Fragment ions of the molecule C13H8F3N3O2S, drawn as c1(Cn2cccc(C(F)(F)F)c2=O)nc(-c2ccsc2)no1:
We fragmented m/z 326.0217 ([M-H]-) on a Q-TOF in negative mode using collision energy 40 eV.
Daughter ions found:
| m/z | rel. int. |
|---|---|
| 162.0173 | 100 |
| 142.0107 | 22 |
| 190.0131 | 17 |
| 114.0165 | 6 |
| 94.0100 | 2 |
Collision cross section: 166.6
